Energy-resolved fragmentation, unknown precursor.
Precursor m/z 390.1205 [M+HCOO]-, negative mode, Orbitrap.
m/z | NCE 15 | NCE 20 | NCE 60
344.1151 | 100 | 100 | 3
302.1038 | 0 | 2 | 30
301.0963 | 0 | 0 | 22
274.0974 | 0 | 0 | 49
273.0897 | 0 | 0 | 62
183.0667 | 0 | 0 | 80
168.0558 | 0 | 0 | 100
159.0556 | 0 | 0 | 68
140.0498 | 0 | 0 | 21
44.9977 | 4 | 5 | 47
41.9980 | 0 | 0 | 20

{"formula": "C19H15N5O2", "smiles": "CC(=O)Nc1cccc(-c2nc(-c3cccc(-c4ccn[nH]4)c3)no2)c1", "name": "N-(3-{3-[3-(1H-PYRAZOL-5-YL)PHENYL]-1,2,4-OXADIAZOL-5-YL}PHENYL)ACETAMIDE"}
